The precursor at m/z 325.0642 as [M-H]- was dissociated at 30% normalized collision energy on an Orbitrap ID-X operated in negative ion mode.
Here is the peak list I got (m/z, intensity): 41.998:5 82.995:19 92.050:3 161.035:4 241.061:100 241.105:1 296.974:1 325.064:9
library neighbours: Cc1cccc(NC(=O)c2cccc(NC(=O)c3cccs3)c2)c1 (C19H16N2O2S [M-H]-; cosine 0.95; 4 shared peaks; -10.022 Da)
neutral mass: 326.0725
formula: C17H14N2O3S
precursor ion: C17H13N2O3S-
diagnostic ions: 41.998 = cyanate
smiles: O=C(NCc1ccco1)c1cccc(NC(=O)c2cccs2)c1
